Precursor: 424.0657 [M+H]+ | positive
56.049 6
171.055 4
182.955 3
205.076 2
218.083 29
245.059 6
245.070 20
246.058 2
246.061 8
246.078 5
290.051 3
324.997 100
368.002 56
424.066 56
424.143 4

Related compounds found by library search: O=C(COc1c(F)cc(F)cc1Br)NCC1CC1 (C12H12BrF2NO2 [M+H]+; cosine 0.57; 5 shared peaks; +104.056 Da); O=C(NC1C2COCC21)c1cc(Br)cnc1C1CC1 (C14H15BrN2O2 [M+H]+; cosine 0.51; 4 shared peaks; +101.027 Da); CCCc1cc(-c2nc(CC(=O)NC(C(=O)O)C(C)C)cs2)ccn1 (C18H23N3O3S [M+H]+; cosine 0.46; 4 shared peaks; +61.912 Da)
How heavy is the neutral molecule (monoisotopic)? 423.0582
Q: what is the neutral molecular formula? C21H18BrN3O2
Putative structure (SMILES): CCCCn1c(=O)nc2n(-c3cccc(Br)c3)c3ccccc3cc-2c1=O
Which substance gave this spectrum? 10-(3-bromophenyl)-3-butylpyrimido[4,5-b]quinoline-2,4(3H,10H)-dione
MS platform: Orbitrap ID-X
Which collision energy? NCE 20/45/60 merged
